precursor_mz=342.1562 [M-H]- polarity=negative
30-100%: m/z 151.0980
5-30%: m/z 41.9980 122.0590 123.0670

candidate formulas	C14H25ClF3N3O (-1.0 ppm), C17H29NO2S2 (-1.4 ppm), C17H24ClF2N3 (+2.3 ppm), C17H21N5O3 (-2.8 ppm), C10H26N5O6P (+4.1 ppm); 20 CHNOPSFCl formulas within 5 ppm
formula	C17H21N5O3
groups	amide; benzene ring; pyrimidine
smiles	CCNc1cc(NCCNC(=O)c2ccc3c(c2)OCO3)nc(C)n1
instrument	Orbitrap ID-X
collision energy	NCE 60
